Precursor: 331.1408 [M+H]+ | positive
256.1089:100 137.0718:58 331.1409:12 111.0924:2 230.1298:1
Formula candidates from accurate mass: C15H26Cl2F2O (+2.0 ppm), C16H18N4O4 (+2.2 ppm), C15H23ClN2O4 (-3.4 ppm); 55 CHNOPSFCl formulas within 10 ppm. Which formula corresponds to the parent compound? C16H18N4O4. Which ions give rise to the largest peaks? 256.1089 C14H14N3O2+, 137.0718 C7H9N2O+. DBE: 10. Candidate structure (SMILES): Cc1nn(C)c(C)c1C(=O)Nc1ccc(C(=O)NCC(=O)O)cc1. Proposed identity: 2-{[4-(1,3,5-trimethyl-1H-pyrazole-4-amido)phenyl]formamido}acetic acid. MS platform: Bruker timsTOF Pro 2. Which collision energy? 20 eV. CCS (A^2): 188.2.
